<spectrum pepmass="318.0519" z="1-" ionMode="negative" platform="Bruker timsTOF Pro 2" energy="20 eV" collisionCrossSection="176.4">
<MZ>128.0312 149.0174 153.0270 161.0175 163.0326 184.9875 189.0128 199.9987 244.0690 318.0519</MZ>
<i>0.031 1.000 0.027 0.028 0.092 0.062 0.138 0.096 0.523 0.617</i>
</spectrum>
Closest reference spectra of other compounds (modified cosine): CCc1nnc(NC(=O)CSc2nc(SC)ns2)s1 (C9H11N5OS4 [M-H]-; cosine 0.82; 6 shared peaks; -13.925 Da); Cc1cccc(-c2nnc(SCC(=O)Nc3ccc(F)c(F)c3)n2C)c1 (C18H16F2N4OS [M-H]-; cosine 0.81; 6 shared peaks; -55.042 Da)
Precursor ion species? [M-H]-
Write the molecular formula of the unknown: C15H11F2N3OS
Annotation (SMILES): S(CC(=O)Nc1ccc(F)c(F)c1)c1ncc2ccccn12
